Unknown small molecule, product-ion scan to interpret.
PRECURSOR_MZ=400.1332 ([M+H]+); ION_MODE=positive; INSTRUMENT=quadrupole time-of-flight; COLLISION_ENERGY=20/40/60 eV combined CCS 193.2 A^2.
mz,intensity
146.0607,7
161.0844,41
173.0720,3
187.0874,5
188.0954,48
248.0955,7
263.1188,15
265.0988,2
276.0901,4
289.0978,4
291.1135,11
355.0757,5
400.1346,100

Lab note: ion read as [M+H]+, so M = 400.1332 - 1.0073 = 399.1259 Da.
Of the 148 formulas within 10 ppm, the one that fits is C20H21N3O4S (+1.6 ppm, RDBE 12).
Formulas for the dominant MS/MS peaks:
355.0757 C18H15N2O4S+, loss of dimethylamine or ethylamine (C2H7N)
188.0954 C11H12N2O+, loss of C9H10NO3S
187.0874 C11H11N2O+, loss of C9H11NO3S
173.0720 C10H9N2O+, loss of C10H13NO3S
146.0607 C9H8NO+, loss of C11H14N2O3S
Which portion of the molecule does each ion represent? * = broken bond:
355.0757 *C(=O)c1cccc(S(=O)(=O)Nc2ccc3[nH]c(CC)cc(=O)c3c2)c1
188.0954 *Nc1ccc2[nH]c(CC)cc(=O)c2c1
187.0874 *Nc1ccc2[nH]c(CC)cc(=O)c2c1
173.0720 *Cc1cc(=O)c2cc(N*)ccc2[nH]1
Record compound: 3-[(2-ethyl-4-oxo-1,4-dihydroquinolin-6-yl)sulfamoyl]-N,N-dimethylbenzamide [C20H21N3O4S] CCc1cc(=O)c2cc(NS(=O)(=O)c3cccc(C(=O)N(C)C)c3)ccc2[nH]1
